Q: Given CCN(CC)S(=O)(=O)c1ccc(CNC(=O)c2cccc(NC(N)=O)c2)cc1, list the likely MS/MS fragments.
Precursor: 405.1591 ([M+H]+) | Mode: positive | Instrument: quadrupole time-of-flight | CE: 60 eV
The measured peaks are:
91.0542 21
92.0496 15
106.0653 14
118.0289 16
118.0653 35
120.0448 31
134.0969 16
139.0560 27
146.0241 80
147.1051 39
162.1281 100
163.0506 15
CCS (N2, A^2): 189.2
